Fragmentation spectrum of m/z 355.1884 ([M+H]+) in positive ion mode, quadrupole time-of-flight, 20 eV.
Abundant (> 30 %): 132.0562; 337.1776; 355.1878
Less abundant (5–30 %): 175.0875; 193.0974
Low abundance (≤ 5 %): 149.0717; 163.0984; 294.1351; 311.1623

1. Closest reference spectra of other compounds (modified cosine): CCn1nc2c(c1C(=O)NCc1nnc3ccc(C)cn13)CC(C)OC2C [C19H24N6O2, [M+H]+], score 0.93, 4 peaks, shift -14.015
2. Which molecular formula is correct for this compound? C18H22N6O2
3. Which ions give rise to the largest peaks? 337.1776 C18H21N6O+, 193.0974 C10H13N2O2+, 175.0875 C10H11N2O+, 163.0984 C8H11N4+, 132.0562 C7H6N3+
4. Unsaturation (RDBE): 11
5. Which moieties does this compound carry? amide; pyridine; pyrazole
6. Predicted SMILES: N(C)(Cc1nnc2ccccn12)C(=O)c1c2c(nn1C)C(C)OC(C)C2
